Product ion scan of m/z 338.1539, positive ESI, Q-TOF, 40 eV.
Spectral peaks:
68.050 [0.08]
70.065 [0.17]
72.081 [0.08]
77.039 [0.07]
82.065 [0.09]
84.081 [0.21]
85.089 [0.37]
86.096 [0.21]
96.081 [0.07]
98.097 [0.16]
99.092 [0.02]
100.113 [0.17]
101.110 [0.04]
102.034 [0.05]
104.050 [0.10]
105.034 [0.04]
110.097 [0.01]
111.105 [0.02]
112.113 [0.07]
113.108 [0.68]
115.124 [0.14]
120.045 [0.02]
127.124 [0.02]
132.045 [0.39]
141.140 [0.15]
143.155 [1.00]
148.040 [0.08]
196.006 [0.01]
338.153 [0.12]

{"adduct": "[M+H]+", "formula": "C16H23N3O3S", "smiles": "CCCN1CCCN(S(=O)(=O)Cc2noc3ccccc23)CC1"}
